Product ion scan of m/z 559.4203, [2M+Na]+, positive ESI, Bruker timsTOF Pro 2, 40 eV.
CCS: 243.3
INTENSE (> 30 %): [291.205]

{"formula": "C15H28N2O2", "rdbe": "3"}
